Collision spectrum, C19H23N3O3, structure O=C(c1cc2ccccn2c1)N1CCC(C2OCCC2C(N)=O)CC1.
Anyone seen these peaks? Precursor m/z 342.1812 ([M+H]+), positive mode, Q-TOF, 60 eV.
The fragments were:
tall (> 30 %):
116.0498 [C8H6N+] 144.0447 [C9H6NO+]
medium (5–30 %):
89.0388
short (≤ 5 %):
91.0545 [C7H7+]
